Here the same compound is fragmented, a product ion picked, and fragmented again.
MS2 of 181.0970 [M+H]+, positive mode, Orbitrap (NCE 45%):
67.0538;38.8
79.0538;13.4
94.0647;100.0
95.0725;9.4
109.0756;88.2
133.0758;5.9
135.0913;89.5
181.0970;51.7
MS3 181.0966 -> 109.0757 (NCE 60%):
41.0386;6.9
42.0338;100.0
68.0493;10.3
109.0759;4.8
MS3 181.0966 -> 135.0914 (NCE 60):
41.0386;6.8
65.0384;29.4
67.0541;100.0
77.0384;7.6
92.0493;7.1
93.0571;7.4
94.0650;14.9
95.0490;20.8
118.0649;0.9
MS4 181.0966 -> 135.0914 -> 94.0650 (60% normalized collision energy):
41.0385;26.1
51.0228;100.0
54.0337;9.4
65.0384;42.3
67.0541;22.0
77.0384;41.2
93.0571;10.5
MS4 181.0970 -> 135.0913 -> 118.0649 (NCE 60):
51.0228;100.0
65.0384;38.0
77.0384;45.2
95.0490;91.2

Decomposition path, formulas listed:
C9H13N2O2+ -(C3H4O2)-> C6H9N2+
C9H13N2O2+ -(CH2O2)-> C8H11N2+ -(C2H3N)-> C6H8N+
C9H13N2O2+ -(CH2O2)-> C8H11N2+ -(H3N)-> C8H8N+
Question: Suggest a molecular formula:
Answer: C9H12N2O2
Question: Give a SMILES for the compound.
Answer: Cc1nc2c([nH]1)CC(C(=O)O)CC2
